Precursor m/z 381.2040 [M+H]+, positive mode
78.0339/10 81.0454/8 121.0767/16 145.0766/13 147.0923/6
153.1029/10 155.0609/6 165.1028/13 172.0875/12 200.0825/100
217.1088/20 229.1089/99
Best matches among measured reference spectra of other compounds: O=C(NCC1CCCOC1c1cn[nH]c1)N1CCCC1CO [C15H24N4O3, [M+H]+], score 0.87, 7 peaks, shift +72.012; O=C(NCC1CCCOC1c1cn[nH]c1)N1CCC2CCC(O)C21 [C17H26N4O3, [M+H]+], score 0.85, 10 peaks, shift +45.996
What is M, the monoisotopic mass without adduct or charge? 380.1961
Formulas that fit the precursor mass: C15H27F3N6S (-0.7 ppm), C20H24N6O2 (+1.7 ppm), C19H28F4O3 (-1.9 ppm); 63 CHNOPSFCl formulas within 10 ppm
Write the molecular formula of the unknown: C20H24N6O2
Which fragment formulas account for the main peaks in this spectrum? 229.1089 C12H13N4O+; 217.1088 C11H13N4O+; 200.0825 C11H10N3O+; 172.0875 C10H10N3+; 165.1028 C9H13N2O+; 153.1029 C8H13N2O+; 145.0766 C9H9N2+; 121.0767 C7H9N2+
Which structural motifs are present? amide; pyridine; pyrazole
Suggested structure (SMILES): CCc1c(C(=O)NCC2CCCOC2c2cn[nH]c2)cnn1-c1ccccn1
Identify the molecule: rac-5-ethyl-N-{[(2R,3S)-2-(1H-pyrazol-4-yl)oxan-3-yl]methyl}-1-(pyridin-2-yl)-1H-pyrazole-4-carboxamide
Instrument: Bruker timsTOF Pro 2
Which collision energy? 20/40/60 eV combined
CCS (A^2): 186.8
